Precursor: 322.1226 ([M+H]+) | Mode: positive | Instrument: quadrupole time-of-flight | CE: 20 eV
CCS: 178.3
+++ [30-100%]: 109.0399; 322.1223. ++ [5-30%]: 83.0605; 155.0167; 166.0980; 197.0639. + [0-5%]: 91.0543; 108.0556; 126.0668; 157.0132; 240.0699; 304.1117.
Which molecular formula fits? C15H19N3O3S. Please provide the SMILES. Cc1ccc(S(=O)(=O)CC(C)NC(=O)c2ccnn2C)cc1. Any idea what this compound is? 1-methyl-N-[1-(4-methylbenzenesulfonyl)propan-2-yl]-1H-pyrazole-5-carboxamide.
